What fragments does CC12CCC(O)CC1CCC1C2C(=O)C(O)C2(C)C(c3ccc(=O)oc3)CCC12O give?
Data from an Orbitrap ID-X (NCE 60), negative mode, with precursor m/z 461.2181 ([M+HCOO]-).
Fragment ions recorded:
BEGIN PEAKS
  44.9976[100]
  261.1492[3] C16H21O3-
  277.1444[15] C16H21O4-
  287.1653[3] C18H23O3-
  335.2025[2] C23H27O2-
  353.2127[5] C23H29O3-
  397.2028[3] C24H29O5-
END PEAKS
